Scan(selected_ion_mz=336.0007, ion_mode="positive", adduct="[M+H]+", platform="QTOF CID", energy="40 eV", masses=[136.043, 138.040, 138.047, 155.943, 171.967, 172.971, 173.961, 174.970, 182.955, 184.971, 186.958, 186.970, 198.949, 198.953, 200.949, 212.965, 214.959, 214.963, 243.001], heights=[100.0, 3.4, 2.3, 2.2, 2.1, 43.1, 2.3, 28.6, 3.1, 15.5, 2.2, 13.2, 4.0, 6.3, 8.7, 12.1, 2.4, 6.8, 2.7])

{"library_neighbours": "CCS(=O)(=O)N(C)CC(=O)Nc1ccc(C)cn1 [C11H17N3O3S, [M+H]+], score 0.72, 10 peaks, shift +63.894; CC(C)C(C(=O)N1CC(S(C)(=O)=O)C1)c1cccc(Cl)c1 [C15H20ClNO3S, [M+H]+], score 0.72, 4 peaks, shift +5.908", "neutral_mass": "334.9939", "formula": "C10H14BrN3O3S", "smiles": "CCS(=O)(=O)N(C)CC(=O)Nc1ccc(Br)cn1"}
